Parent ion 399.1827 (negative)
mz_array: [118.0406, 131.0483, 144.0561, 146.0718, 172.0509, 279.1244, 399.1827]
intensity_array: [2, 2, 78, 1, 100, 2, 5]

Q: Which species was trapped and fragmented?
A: [M-H]-
Q: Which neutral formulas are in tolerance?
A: C24H24N4O2 (+0.1 ppm), C14H22F2N10O2 (+1.1 ppm), C11H23F3N10O3 (-1.7 ppm), C17H30F2O8 (-2.2 ppm), C21H30F2O3S (+4.0 ppm); 51 CHNOPSFCl formulas within 5 ppm
Q: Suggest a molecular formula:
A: C24H24N4O2
Q: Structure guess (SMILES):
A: c1ccc(C(O)CN(Cc2ccccc2)C(=O)CCc2nc3ncccc3[nH]2)cc1
Q: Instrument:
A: Orbitrap ID-X
Q: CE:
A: merged NCE 20/30/60
